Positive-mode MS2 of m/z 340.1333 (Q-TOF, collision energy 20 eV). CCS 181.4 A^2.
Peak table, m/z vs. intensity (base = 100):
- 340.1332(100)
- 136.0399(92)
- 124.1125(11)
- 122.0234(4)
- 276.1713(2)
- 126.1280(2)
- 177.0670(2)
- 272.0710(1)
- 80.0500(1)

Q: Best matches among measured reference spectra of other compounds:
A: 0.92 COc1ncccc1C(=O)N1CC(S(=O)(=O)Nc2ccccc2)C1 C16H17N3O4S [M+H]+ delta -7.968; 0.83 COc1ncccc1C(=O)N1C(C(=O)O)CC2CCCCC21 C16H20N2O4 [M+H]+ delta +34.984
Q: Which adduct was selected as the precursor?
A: [M+H]+
Q: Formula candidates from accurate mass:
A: C15H21N3O4S (+2.2 ppm), C15H24ClF2NOS (+7.4 ppm), C12H17N7O5 (-9.1 ppm), C14H20F3NO5 (-9.8 ppm), C11H23FN5O2PS (-10.0 ppm); 60 CHNOPSFCl formulas within 10 ppm
Q: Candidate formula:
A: C15H21N3O4S
Q: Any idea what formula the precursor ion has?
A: C15H22N3O4S+
Q: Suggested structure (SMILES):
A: COc1ncccc1C(=O)N1CC(S(=O)(=O)NC2CCCC2)C1
